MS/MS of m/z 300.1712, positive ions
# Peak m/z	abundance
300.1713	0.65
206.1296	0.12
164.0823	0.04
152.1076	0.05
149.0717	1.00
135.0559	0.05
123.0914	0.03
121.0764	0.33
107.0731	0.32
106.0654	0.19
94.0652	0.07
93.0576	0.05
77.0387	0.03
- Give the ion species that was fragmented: [M+H]+
- What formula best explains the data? C17H21N3O2
- Which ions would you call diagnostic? 77.0387 = phenyl
- Can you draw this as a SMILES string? CC(CNC(=O)NCc1ccc(C)nc1)Oc1ccccc1
- MS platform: Bruker timsTOF Pro 2
- Energy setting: 20/40/60 eV combined
- Collision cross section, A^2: 164.7
